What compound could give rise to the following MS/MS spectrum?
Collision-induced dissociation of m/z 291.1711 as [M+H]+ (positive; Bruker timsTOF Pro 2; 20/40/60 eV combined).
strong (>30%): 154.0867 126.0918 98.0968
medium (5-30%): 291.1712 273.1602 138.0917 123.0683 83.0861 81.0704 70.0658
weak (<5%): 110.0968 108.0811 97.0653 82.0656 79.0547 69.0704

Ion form [M+H]+; neutral M computed as 291.1711 - 1.0073 = 290.1638.
15 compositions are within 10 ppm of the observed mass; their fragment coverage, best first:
C16H22N2O3 +2.7 ppm, 98%
C10H23N6O2P +6.2 ppm, 98%
C13H23FN2O4 -1.2 ppm, 94%
C9H19FN8O2 +8.0 ppm, 94%
C13H26N2O3S -8.9 ppm, 94%
Equal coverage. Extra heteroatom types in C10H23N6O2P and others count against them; C16H22N2O3 stands (+2.7 ppm, RDBE 7).
Subformula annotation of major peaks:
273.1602 C16H21N2O2+, loss of water (H2O)
154.0867 C8H12NO2+, loss of C8H11NO
138.0917 C8H12NO+, loss of C8H11NO2
126.0918 C7H12NO+, loss of C9H11NO2
123.0683 C7H9NO+, loss of C9H14NO2
98.0968 C6H12N+, loss of C10H11NO3
83.0861 C6H11+, loss of C10H12N2O3
81.0704 C6H9+, loss of C10H14N2O3
70.0658 C4H8N+, loss of C12H15NO3
Explained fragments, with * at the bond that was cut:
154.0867 *C(=O)C1(C)CCCCNC1=O
138.0917 *Nc1cc(C)ccc1OC
126.0918 *C1(C)CCCCNC1=O
70.0658 *CCCCN*
On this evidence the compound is N-(2-methoxy-5-methylphenyl)-3-methyl-2-oxoazepane-3-carboxamide (C16H22N2O3), SMILES COc1ccc(C)cc1NC(=O)C1(C)CCCCNC1=O.
